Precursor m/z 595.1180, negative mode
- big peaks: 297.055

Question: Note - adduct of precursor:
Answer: [2M-H]-
Question: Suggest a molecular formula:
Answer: C12H14N2O5S
Question: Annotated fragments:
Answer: 297.055 C12H13N2O5S-
Question: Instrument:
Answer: Bruker timsTOF Pro 2
Question: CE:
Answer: 20 eV
Question: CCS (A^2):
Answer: 221.4
